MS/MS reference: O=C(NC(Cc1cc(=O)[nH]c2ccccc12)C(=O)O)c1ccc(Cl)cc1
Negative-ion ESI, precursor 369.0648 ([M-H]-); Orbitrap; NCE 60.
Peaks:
41.9981,100 "CNO-";
111.0002,3 "C6H4Cl-";
130.0658,2 "C9H8N-";
142.0657,37 "C10H8N-";
154.0059,10 "C7H5ClNO-";
158.0606,59 "C10H8NO-";
168.0450,3 "C11H6NO-";
169.0526,6;
170.0605,74 "C11H8NO-"
